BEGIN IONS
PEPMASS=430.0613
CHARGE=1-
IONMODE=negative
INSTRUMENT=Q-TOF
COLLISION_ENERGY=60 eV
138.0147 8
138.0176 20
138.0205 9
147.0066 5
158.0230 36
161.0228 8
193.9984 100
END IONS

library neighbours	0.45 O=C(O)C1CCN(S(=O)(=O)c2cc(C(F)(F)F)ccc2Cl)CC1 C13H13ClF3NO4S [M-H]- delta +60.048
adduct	[M-H]-
formula	C18H17ClF3N3O2S
fragments	193.9984 C7H4ClF3N-; 158.0230 C7H3F3N-
smiles	O=C(CN1CCN(C(=O)c2ccsc2)CC1)Nc1cc(C(F)(F)F)ccc1Cl
